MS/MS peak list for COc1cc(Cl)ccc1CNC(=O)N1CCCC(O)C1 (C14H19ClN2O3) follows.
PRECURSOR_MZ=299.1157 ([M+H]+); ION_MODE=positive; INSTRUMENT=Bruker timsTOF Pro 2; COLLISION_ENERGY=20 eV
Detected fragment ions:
Intense (over 30%): 155.0266 | Moderate (5 to 30%): 84.0810	102.0918	128.0712	299.1157 | Faint (up to 5%): 157.0981
